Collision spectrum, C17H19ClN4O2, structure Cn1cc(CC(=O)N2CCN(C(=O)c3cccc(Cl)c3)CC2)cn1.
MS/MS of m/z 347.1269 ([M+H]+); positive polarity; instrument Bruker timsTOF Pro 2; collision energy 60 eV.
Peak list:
74.016 ... 2% C6H2+; 75.024 ... 5% C6H3+; 95.061 ... 53% C5H7N2+; 111.000 ... 100% C6H4Cl+; 129.011 ... 2%; 138.995 ... 66% C7H4ClO+
